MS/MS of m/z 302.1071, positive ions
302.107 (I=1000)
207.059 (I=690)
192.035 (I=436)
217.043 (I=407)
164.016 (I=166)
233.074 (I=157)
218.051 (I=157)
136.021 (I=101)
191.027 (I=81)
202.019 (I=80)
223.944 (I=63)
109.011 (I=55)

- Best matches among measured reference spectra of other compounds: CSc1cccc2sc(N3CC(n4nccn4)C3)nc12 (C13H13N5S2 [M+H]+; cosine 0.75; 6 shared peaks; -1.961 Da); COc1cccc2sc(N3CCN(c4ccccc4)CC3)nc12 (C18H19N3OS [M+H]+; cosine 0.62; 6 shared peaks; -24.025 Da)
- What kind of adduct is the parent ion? [M+H]+
- What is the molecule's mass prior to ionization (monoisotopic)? 301.0997
- Which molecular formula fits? C14H15N5OS
- Precursor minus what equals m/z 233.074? C2H3N3
- 2D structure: COc1ccc(C)c2sc(N3CC(n4nccn4)C3)nc12
- MS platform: Orbitrap ID-X, MSn scans merged into one pseudo-MS2
- Collision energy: NCE 20/40/45/60 merged
